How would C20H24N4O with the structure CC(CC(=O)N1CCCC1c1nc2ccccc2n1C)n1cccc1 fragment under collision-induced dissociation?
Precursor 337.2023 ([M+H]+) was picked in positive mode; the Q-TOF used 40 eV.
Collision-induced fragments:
185.108 100 C12H13N2+
133.076 30 C8H9N2+
94.065 17 C6H8N+
170.084 8 C11H10N2+
70.065 7 C4H8N+
169.076 3 C11H9N2+
136.076 2 C8H10NO+
202.133 2 C12H16N3+
Ion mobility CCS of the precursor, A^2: 175.1
